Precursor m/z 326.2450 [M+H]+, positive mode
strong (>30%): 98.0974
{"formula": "C17H31N3O3", "fragments": "98.0974 C6H12N+", "smiles": "CC1CCCN1CC(=O)N(C)C1CCN(C(=O)CC(C)(C)O)C1", "instrument": "Bruker timsTOF Pro 2", "collision_energy": "40 eV"}
